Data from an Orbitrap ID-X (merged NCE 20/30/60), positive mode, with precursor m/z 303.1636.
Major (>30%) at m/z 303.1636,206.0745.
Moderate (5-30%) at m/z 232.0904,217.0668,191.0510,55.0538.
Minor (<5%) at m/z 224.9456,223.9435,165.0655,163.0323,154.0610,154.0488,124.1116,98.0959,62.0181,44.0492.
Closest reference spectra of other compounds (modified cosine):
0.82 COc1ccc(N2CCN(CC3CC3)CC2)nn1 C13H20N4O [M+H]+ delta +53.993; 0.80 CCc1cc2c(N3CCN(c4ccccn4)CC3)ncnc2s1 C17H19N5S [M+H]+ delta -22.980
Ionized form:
[M+H]+
Anyone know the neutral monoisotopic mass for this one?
302.1565
Which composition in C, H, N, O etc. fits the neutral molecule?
C16H22N4S
Main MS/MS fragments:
232.0904 C12H14N3S+, 217.0668 C11H11N3S+, 206.0745 C10H12N3S+, 191.0510 C9H9N3S+, 163.0323 C8H7N2S+, 55.0538 C4H7+, 44.0492 C2H6N+
Molecular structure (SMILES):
CCc1cc2c(N3CCN(C4CCC4)CC3)ncnc2s1
